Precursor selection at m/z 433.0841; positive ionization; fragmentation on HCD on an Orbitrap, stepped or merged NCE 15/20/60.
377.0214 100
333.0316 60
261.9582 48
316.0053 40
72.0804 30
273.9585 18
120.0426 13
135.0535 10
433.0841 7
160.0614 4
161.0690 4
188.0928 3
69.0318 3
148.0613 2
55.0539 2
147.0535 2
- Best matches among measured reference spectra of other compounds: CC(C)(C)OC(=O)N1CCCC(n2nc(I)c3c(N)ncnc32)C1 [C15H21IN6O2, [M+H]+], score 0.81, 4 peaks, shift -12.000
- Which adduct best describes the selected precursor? [M+H]+
- Which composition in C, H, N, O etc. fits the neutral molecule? C14H21IN6O2
- State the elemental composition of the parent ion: C14H22IN6O2+
- Losses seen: C4H8 (butene) to 377.0214; C5H8O2 (a Boc group, as isobutene + CO2) to 333.0316
- Inferred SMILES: CC(C)(C)OC(=O)NCCCCn1nc(I)c2c(N)ncnc21
